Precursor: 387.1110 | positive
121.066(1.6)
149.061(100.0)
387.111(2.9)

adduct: [M+H]+
neutral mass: 386.1024
formula: C16H17F3N4O2S
smiles: COc1cc(C(=O)N2CCN(c3nnc(C(F)(F)F)s3)CC2)ccc1C
name: 1-(3-methoxy-4-methylbenzoyl)-4-[5-(trifluoromethyl)-1,3,4-thiadiazol-2-yl]piperazine
instrument: Bruker timsTOF Pro 2
collision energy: 20 eV
ccs: 185.7
